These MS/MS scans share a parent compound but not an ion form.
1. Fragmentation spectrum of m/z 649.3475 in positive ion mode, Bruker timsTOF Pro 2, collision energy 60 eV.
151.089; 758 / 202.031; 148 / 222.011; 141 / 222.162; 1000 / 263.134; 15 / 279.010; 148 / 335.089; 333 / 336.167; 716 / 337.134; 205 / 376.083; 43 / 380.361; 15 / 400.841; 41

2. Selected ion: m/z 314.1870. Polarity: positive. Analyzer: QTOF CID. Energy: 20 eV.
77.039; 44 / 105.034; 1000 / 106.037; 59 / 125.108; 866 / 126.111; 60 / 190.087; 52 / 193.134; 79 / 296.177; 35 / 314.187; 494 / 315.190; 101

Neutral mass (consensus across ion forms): 313.1791 from 649.3475 as [2M+Na]+; 313.1797 from 314.1870 as [M+H]+
Q: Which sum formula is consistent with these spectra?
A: C18H23N3O2
Q: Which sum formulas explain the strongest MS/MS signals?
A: from the [M+H]+ precursor, 296.177 C18H22N3O+; 193.134 C11H17N2O+; 125.108 C7H13N2+; 105.034 C7H5O+; 77.039 C6H5+
Q: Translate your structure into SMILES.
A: O=C(NCCCc1nc(C2CCCCC2)no1)c1ccccc1
Q: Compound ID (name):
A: N-[3-(3-cyclohexyl-1,2,4-oxadiazol-5-yl)propyl]benzamide
